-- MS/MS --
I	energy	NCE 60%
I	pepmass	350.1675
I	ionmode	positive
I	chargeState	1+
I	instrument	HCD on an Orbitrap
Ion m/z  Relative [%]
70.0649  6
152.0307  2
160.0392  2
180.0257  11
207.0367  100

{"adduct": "[M+H]+", "formula": "C18H21F2N3O2", "name": "1-[1-tert-butyl-3-(2,4-difluorophenyl)-1H-pyrazole-4-carbonyl]-3-methylazetidin-3-ol", "smiles": "CC1(O)CN(C(=O)c2cn(C(C)(C)C)nc2-c2ccc(F)cc2F)C1"}
